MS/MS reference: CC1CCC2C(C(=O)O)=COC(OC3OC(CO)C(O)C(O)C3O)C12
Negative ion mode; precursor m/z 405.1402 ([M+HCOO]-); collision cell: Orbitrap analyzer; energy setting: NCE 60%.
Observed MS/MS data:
135.0807 1000 = C9H11O-, 59.0132 364 = C2H3O2-, 153.0912 240 = C9H13O2-, 71.0132 151 = C3H3O2-
89.0237 117 = C3H5O3-, 109.0652 111 = C7H9O-, 101.0237 66 = C4H5O3-, 113.0237 45 = C5H5O3-
